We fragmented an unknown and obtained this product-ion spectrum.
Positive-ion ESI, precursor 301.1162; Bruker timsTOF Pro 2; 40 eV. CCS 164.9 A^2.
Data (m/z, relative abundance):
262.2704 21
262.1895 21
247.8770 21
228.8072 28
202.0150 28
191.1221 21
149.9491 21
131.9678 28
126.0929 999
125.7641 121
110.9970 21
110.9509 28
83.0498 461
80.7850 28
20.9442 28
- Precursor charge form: [M+H]+
- Identify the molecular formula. C14H15F3N2O2
- Groups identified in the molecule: amide, benzene ring, aryl fluoride
- Propose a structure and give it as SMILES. CN(CC(=O)Nc1ccc(F)c(F)c1F)C(=O)C1CCC1
